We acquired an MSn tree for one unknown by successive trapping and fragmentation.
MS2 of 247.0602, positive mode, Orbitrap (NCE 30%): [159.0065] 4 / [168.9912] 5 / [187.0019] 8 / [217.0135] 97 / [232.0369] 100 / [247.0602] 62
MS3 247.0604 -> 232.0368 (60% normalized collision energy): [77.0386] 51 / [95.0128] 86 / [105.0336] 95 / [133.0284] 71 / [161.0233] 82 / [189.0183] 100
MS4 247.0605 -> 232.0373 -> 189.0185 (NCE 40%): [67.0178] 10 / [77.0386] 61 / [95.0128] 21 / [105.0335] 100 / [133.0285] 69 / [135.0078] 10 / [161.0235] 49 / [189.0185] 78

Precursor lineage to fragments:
C13H11O5+ -(CH3)-> C12H8O5+ -(C2H3O)-> C10H5O4+
adduct: [M+H]+
formula: C13H10O5
class: Coumarins and derivatives / Furanocoumarins
smiles: COc1c2ccoc2c(OC)c2oc(=O)ccc12
name: Isopimpinellin
